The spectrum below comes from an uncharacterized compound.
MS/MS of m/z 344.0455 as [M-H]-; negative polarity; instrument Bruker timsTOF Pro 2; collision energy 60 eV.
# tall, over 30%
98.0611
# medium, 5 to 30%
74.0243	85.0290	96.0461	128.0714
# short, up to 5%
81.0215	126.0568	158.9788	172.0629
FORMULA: C15H17Cl2NO4
SMILES: O=C(O)CN(CCc1ccc(Cl)cc1Cl)C(=O)C1CCOC1
